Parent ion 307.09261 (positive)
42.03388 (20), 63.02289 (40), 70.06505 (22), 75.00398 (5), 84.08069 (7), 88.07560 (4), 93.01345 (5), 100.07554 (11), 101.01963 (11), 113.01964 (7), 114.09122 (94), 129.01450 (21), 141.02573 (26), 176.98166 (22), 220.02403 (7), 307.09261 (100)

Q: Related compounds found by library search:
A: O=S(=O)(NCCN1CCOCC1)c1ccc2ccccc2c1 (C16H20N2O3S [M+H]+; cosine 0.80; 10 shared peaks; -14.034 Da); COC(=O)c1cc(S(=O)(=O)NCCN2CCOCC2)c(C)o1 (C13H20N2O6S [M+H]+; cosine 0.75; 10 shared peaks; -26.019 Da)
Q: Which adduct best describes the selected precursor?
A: [M+H]+
Q: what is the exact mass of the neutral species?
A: 306.0850
Q: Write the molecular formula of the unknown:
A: C12H16F2N2O3S
Q: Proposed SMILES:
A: O=S(=O)(NCCN1CCOCC1)c1c(F)cccc1F
Q: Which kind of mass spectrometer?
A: Orbitrap ID-X, MSn scans merged into one pseudo-MS2
Q: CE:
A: NCE 20/40/45/60 merged
